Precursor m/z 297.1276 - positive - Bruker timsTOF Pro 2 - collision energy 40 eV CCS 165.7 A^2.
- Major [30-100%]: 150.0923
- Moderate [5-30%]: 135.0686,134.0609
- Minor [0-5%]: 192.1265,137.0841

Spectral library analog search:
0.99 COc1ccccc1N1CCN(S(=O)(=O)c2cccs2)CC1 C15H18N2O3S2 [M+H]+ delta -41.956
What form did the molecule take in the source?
[M+H]+
Monoisotopic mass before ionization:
296.1195
Formula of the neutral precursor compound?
C14H20N2O3S
Assigned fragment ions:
150.0923 C9H12NO+, 135.0686 C8H9NO+, 134.0609 C8H8NO+
DBE:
6
Write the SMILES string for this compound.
O=S(=O)(C1CC1)N1CCN(c2ccccc2OC)CC1
